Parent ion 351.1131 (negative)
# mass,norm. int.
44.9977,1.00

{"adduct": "[M+HCOO]-", "neutral_mass": "306.1150", "formula": "C14H18N4O2S", "groups": "urea; thiophene; pyrazole", "smiles": "Cn1nc(CNC(=O)NCc2cccs2)c2c1CCOC2", "instrument": "Orbitrap ID-X", "collision_energy": "NCE 20"}
